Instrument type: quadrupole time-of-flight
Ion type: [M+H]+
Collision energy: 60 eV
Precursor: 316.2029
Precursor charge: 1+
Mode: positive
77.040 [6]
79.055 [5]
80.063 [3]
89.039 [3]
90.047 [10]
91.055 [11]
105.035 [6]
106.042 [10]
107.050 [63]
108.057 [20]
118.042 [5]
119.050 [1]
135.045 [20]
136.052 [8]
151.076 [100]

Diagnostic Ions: 107.050 = hydroxybenzyl, 91.055 = benzyl/tropylium, 77.040 = phenyl
Formula: C18H25N3O2
Name: 1-({1-[(3,4-dimethoxyphenyl)methyl]pyrrolidin-2-yl}methyl)-2-methyl-1H-imidazole
Smiles: COc1ccc(CN2CCCC2Cn2ccnc2C)cc1OC
